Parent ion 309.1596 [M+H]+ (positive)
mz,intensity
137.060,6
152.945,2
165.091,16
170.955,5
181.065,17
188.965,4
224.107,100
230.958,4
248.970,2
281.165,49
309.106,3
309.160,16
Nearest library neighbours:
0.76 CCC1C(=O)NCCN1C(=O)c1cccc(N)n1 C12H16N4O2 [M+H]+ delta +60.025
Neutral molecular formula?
C19H20N2O2
Note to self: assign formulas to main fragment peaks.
281.165 C18H21N2O+, 224.107 C15H14NO+, 181.065 C13H9O+
Which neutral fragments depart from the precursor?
CO (carbon monoxide) to 281.165
Structure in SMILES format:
CCC1C(=O)NCCN1C(=O)c1ccc(-c2ccccc2)cc1
Give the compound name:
4-(biphenyl-4-ylcarbonyl)-3-ethylpiperazin-2-one
MS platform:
Orbitrap ID-X
CE:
20% (normalized)
